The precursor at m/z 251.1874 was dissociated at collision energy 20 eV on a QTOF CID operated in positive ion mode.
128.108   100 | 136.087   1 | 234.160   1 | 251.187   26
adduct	[M+H]+
candidate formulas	C10H23FN4O2 (-1.5 ppm), C13H22N4O (+3.0 ppm), C12H27ClN2O (-4.3 ppm), C12H26O5 (+8.4 ppm); 5 CHNOPSFCl formulas within 10 ppm
formula	C13H22N4O
fragments	128.108 C7H14NO+
smiles	CC1COCCN(Cc2nnc(C3CC3)n2C)C1
